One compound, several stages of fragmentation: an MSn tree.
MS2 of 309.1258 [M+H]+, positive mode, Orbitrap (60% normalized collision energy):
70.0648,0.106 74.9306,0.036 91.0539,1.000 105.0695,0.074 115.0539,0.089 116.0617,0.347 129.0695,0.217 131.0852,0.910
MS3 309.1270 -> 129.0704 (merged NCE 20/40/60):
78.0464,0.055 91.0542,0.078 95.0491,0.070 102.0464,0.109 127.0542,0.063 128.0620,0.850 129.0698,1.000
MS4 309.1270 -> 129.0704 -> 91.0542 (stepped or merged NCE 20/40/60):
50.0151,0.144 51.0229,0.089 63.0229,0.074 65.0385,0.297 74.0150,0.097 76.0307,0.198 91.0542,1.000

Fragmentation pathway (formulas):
C15H21N2O3S+ -(C5H12N2O3S)-> C10H9+ -(C3H2)-> C7H7+
Formula	C15H20N2O3S
Smiles	Cc1cccc(C2(C(=O)N3CCC(S(N)(=O)=O)C3)CC2)c1
